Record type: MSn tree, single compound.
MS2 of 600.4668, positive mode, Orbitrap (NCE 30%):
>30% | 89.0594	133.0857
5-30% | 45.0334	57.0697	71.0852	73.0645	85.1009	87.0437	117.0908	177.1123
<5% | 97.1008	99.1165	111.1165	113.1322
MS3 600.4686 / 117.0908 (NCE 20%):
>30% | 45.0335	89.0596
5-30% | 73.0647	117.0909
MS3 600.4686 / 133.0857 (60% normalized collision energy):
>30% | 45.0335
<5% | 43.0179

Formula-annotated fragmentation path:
C30H66NO10+, minus C24H53NO8 gives C6H13O2+
C30H66NO10+, minus C24H53NO7 gives C6H13O3+
Question: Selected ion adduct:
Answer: [M+NH4]+
Question: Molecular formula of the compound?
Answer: C30H62O10
Question: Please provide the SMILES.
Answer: CCCCCCCCCCCCOCCOCCOCCOCCOCCOCCOCCOCCOCCO
Question: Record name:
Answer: Polidocanol
